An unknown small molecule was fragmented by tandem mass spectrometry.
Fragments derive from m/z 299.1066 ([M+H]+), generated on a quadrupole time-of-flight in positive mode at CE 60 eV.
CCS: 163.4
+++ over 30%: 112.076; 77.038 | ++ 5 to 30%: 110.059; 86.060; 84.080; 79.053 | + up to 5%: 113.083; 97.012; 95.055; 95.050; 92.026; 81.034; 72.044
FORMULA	C13H18N2O4S
GROUPS	lactam, methoxy, sulfonamide, benzene ring
NAME	2-methoxy-N-(1-methyl-2-oxopiperidin-4-yl)benzene-1-sulfonamide
SMILES	COc1ccccc1S(=O)(=O)NC1CCN(C)C(=O)C1
